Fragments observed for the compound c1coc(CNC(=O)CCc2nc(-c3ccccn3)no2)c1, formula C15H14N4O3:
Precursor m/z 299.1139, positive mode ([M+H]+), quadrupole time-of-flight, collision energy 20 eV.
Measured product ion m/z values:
81.0335,100 (C5H5O+); 299.1139,11 (C15H15N4O3+); 120.0560,11 (C6H6N3+); 174.0669,9 (C9H8N3O+); 202.0617,9 (C10H8N3O2+); 231.0877,4 (C11H11N4O2+)
CCS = 169.1
